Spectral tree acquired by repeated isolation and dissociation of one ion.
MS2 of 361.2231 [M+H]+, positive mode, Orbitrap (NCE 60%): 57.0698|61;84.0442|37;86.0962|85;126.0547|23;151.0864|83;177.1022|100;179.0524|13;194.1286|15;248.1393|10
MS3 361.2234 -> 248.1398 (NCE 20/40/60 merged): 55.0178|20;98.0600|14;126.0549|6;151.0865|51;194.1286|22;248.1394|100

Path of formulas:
C19H29N4O3+ -(C6H11NO)-> C13H18N3O2+
{"formula": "C19H28N4O3", "smiles": "COc1ccnc(N2CCN(C(=O)C3CC(=O)N(CC(C)C)C3)CC2)c1"}
